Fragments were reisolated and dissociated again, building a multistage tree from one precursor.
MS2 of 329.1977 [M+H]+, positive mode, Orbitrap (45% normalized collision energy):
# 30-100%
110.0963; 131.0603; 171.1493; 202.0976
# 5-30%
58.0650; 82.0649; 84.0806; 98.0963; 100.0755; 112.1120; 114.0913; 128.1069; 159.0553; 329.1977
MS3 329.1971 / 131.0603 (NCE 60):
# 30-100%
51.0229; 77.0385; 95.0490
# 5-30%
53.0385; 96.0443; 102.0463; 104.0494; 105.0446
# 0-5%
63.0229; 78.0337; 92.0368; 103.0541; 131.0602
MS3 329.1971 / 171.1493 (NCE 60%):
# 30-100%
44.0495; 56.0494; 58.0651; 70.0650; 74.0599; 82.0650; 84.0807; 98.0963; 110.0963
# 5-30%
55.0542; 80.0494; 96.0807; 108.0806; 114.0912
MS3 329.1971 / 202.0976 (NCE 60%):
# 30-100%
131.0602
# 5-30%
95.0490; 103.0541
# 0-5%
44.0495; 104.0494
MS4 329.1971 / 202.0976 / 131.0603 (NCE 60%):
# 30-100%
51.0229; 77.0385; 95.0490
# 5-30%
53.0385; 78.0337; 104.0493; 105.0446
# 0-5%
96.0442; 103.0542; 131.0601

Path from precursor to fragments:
C18H25N4O2+, minus C10H18N2O2 gives C8H7N2+
C18H25N4O2+, minus C9H6N2O gives C9H19N2O+
C18H25N4O2+, minus C7H13NO gives C11H12N3O+, minus C3H5NO gives C8H7N2+
FORMULA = C18H24N4O2
SMILES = CCN1CCC2OCCN(C(=O)Cc3ccc4cn[nH]c4c3)C2C1
